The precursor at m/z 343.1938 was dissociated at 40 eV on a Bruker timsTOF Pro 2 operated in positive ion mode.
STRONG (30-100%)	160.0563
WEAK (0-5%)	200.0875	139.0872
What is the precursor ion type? [M+H]+
Monoisotopic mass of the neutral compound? 342.1856
Empirical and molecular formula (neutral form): C19H23FN4O
Q: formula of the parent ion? C19H24FN4O+
Substructure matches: tertiary amine; urea; benzene ring; pyridine; piperidine; aryl fluoride
Can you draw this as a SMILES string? N1(C)CCN(C2CCN(Cc3ccc(F)c4cccnc34)CC2)C1=O
